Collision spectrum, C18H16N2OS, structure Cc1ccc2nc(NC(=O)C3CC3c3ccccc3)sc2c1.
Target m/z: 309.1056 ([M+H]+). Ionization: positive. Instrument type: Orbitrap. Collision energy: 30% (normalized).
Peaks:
117.070	7	C9H9+
145.065	28	C10H9O+
155.060	3
165.048	100	C8H9N2S+
309.106	3	C18H17N2OS+
